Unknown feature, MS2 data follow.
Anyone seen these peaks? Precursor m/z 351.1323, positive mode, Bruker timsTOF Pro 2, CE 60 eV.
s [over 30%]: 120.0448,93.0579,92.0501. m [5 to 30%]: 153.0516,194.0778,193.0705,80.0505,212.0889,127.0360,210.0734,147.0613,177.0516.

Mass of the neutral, [M+H]+ basis: 351.1323 - 1.0073 = 350.1250 Da
formula_candidates=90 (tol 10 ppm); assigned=C18H17F3N2O2; error=+2.3 ppm; rdbe=10
Fragment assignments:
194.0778 C11H10F2N+, loss of C7H8FNO2
153.0516 C9H7F2+, loss of C9H11FN2O2
120.0448 C7H6NO+, loss of C11H12F3NO
93.0579 C6H7N+, loss of C12H11F3NO2
Compound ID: 1-{4-hydroxy-2-[3-(trifluoromethyl)phenyl]pyrrolidin-1-yl}-2-(pyridin-3-yl)ethan-1-one; molecular formula C18H17F3N2O2; SMILES O=C(Cc1cccnc1)N1CC(O)CC1c1cccc(C(F)(F)F)c1
